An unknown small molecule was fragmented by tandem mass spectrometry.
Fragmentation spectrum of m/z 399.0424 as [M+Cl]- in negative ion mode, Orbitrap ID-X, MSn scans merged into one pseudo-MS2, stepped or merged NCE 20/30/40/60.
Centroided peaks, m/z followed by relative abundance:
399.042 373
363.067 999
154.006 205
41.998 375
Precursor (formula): C18H18Cl3N2O2-
Major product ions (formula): 363.067 C18H17Cl2N2O2-, 154.006 C7H5ClNO-, 41.998 CNO-
Formula: C18H18Cl2N2O2
Unsaturation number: 10
Annotation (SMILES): O=C(NCCCCNC(=O)c1cccc(Cl)c1)c1cccc(Cl)c1
